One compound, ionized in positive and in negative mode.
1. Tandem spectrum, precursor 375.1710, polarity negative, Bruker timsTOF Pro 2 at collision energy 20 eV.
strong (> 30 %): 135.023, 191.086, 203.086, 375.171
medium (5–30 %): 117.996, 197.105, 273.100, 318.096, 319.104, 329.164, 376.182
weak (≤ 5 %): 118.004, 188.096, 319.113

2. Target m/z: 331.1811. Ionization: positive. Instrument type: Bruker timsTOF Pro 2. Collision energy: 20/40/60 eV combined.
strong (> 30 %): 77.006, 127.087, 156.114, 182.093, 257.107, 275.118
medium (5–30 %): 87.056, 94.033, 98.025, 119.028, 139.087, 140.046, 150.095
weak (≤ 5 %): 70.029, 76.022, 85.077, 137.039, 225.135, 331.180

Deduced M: 330.1728 from 375.1710 as [M+HCOO]-; 330.1738 from 331.1811 as [M+H]+.
{"formula": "C14H26N4O3S", "fragments": "from the [M+H]+ precursor, 275.118 C10H19N4O3S+, 257.107 C10H17N4O2S+, 156.114 C7H14N3O+, 127.087 C6H11N2O+, 77.006 C2H5OS+", "smiles": "CC(C)c1noc(CCNC(=O)NCCS(=O)C(C)(C)C)n1"}
